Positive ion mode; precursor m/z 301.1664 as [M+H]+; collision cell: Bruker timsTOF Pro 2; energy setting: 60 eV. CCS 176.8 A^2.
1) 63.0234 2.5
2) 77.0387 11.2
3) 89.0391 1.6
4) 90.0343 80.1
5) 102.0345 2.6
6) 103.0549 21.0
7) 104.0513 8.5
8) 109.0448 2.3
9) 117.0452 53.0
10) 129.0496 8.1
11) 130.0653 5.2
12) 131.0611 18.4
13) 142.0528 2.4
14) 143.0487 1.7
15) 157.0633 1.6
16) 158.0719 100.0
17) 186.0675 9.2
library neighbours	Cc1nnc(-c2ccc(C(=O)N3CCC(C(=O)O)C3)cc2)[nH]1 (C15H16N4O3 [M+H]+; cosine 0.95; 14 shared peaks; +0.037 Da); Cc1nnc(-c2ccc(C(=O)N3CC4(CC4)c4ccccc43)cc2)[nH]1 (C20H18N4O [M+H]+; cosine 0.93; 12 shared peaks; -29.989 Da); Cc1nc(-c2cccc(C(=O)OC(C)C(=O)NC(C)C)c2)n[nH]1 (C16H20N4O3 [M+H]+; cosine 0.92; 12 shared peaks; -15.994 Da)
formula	C16H20N4O2
smiles	N(C(=O)c1ccc(-c2nnc(C)[nH]2)cc1)C1CC(OCC)C1
